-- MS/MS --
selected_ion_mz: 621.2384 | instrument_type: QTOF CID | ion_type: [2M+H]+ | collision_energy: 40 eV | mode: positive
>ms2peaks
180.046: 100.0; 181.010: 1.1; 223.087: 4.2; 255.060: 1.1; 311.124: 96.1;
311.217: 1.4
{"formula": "C15H19FN2O2S", "smiles": "CC(=O)Nc1cc(C(=O)N2CCSC(C)C2C)ccc1F"}
